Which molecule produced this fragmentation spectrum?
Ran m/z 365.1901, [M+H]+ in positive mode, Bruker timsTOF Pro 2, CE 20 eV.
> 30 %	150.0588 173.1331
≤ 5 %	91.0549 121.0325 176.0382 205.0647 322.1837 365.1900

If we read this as [M+H]+, the neutral should be 365.1901 - 1.0073 = 364.1828 Da.
Accurate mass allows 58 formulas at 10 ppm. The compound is C19H28N2O3S (+2.1 ppm, 7 rings plus double bonds).
Formulas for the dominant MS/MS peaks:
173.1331 C13H17+, loss of C6H12N2O3S
150.0588 C5H12NO2S+, loss of C14H17NO
Confirmed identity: N-[(4-cyclohexylphenyl)methyl]-1,1-dioxo-1lambda6,4-thiazepane-4-carboxamide, C19H28N2O3S, C1CCN(C(=O)NCc2ccc(C3CCCCC3)cc2)CCS1(=O)=O
